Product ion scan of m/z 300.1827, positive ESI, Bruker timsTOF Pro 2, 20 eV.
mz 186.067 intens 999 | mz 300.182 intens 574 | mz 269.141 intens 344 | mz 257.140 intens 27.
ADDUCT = [M+H]+
FORMULA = C16H21N5O
NEUTRAL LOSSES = CH5N (methylamine) to 269.141
SMILES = CNC1CCN(C(=O)c2ccc(-n3cncn3)c(C)c2)CC1
NAME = N-methyl-1-[3-methyl-4-(1H-1,2,4-triazol-1-yl)benzoyl]piperidin-4-amine
